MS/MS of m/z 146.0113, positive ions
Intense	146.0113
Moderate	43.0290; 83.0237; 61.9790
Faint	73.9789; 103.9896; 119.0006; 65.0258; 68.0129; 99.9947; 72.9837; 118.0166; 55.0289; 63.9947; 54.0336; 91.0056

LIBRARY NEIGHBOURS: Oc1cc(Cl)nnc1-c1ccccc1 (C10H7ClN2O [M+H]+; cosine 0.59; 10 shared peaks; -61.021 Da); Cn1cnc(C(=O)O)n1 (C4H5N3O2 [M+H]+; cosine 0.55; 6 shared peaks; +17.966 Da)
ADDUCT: [M+H]+
FORMULA: C4H4ClN3O
SMILES: Nc1n[nH]c(Cl)cc1=O
NAME: 3-Amino-6-chloropyridazin-4-ol
INSTRUMENT: Orbitrap ID-X, MSn scans merged into one pseudo-MS2
COLLISION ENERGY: stepped or merged NCE 20/40/45/60
